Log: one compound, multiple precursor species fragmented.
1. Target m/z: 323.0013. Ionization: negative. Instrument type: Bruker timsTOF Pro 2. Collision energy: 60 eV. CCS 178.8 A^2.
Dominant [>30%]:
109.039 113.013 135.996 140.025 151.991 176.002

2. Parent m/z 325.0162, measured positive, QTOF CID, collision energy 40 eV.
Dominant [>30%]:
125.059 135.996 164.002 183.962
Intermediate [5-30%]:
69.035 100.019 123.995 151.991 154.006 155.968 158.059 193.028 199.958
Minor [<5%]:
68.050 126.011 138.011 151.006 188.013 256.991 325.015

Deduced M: 324.0086 from 323.0013 as [M-H]-; 324.0089 from 325.0162 as [M+H]+.
Which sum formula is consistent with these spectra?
C12H9ClN4O3S
Fragment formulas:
from the [M+H]+ precursor, 256.991 C8H6ClN4O2S+; 199.958 C7H3ClNO2S+; 183.962 C7H3ClNOS+; 155.968 C6H3ClNS+; 100.019 C7H2N+
Q: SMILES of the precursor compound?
N#Cc1ccc(S(=O)(=O)Nc2noc(C3CC3)n2)c(Cl)c1
